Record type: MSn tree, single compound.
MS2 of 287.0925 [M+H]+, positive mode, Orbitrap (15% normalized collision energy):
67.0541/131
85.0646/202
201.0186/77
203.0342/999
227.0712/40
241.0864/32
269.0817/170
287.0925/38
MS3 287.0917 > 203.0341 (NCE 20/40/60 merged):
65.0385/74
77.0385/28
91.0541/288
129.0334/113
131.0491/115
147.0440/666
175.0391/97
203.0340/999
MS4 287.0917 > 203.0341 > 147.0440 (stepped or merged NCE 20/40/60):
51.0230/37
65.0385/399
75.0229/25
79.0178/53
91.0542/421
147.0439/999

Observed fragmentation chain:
C16H15O5+ -(C5H8O)-> C11H7O4+ -(C2O2)-> C9H7O2+
- Predicted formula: C16H14O5
- Natural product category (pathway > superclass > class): Shikimates and Phenylpropanoids > Coumarins > Furocoumarins
- Proper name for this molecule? Heraclenin
- Compound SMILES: CC1(C)OC1COc1c2occc2cc2ccc(=O)oc12
- Reported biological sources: Prangos uloptera, Ammi majus, Stauranthus perforatus, Phebalium filifolium and 14 more
